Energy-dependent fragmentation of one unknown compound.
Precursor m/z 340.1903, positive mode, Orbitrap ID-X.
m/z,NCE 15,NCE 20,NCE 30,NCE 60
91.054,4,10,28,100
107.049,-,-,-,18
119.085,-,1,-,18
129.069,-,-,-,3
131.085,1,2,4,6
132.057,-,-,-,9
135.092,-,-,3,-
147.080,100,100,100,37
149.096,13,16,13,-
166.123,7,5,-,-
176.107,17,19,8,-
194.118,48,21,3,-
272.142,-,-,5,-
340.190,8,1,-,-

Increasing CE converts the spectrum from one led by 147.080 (C10H11O+) to one led by 91.054 (C7H7+).
- How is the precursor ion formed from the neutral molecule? [M+H]+
- Major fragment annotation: 194.118 C11H16NO2+; 176.107 C11H14NO+; 149.096 C10H13O+; 147.080 C10H11O+; 119.085 C9H11+; 107.049 C7H7O+; 91.054 C7H7+
- Deduce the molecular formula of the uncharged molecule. C21H25NO3
- Please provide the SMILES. CC(O)(CCc1ccccc1)C(=O)NC1CCCOc2ccccc21
